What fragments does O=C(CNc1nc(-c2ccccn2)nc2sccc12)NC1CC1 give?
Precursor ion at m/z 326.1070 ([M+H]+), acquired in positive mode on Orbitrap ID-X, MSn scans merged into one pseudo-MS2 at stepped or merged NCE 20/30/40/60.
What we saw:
• (51.0229, 92)
• (78.0337, 275) "C5H4N+"
• (96.0442, 726) "C5H6NO+"
• (155.0160, 31)
• (212.0277, 742) "C11H6N3S+"
• (230.0384, 112) "C11H8N3OS+"
• (241.0542, 999) "C12H9N4S+"
• (269.0490, 359) "C13H9N4OS+"
• (326.1067, 232) "C16H16N5OS+"
